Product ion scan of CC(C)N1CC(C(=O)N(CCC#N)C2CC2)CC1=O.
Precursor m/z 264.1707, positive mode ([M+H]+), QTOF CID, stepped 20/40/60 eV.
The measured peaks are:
70.0653 79
72.0809 999
84.0442 330
111.0918 378
112.0392 48
126.0917 46
154.0881 42
165.1030 71
193.0977 908
222.1242 453
264.1715 979
CCS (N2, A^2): 155.5
